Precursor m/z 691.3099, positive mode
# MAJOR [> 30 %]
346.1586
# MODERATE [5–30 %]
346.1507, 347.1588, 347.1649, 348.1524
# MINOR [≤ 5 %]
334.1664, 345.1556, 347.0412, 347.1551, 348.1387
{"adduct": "[2M+H]+", "formula": "C18H23N3O2S", "fragments": "346.1586 C18H24N3O2S+", "instrument": "Bruker timsTOF Pro 2", "collision_energy": "20 eV", "ccs": "259.0"}
